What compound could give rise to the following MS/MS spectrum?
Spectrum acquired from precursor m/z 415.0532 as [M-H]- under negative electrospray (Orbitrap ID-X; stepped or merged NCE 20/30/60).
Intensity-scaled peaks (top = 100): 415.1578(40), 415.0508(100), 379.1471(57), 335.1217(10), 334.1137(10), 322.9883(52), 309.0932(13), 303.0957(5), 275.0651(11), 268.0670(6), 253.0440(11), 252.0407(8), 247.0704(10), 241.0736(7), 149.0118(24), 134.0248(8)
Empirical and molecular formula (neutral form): C20H17ClN2O4S
Compound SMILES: NS(=O)(=O)c1cc(NC(=O)Cc2ccccc2)ccc1Oc1cccc(Cl)c1
